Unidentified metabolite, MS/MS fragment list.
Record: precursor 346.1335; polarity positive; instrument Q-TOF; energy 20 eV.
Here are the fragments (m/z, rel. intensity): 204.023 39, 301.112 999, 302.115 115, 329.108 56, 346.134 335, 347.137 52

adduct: [M+H]+
neutral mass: 345.1259
precursor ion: C16H20N5O2S+
fragments: 329.108 C16H17N4O2S+; 301.112 C15H17N4OS+; 204.023 C9H6N3OS+
neutral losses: H3N (ammonia) to 329.108; CH3NO (formamide (or NH3 + CO)) to 301.112
formula: C16H19N5O2S
groups: amide; thiazole; pyrimidine
smiles: s1c(-c2ncccn2)nc(C)c1C(=O)NC1(C(N)=O)CCCCC1
